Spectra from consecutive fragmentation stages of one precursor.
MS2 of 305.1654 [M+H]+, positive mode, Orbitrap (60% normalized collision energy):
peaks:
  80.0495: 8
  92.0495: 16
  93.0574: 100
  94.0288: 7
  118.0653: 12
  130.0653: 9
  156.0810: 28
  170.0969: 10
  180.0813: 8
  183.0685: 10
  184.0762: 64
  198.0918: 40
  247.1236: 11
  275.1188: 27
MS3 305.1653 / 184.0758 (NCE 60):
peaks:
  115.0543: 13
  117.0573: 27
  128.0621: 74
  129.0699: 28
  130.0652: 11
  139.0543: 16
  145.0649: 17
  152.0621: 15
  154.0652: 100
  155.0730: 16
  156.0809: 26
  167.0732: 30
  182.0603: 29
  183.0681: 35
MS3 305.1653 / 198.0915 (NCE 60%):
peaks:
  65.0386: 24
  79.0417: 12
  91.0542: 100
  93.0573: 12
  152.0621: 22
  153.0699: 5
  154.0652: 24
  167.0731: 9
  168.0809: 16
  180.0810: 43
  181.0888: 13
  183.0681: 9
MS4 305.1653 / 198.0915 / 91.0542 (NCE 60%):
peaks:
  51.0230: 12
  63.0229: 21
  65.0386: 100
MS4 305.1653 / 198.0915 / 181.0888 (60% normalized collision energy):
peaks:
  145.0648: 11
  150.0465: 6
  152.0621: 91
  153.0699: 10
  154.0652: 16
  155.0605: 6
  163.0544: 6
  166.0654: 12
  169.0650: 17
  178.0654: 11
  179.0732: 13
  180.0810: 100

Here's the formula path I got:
C20H21N2O+, minus C8H11N gives C12H10NO+
C20H21N2O+, minus C7H9N gives C13H12NO+, minus C6H5NO gives C7H7+
C20H21N2O+, minus C7H9N gives C13H12NO+, minus HO gives C13H11N+
Give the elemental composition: C20H20N2O
What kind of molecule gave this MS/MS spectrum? Pyridines and derivatives
Molecular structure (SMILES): CCC1CC(=Cc2cccnc2)C(=O)C(=Cc2cccnc2)C1
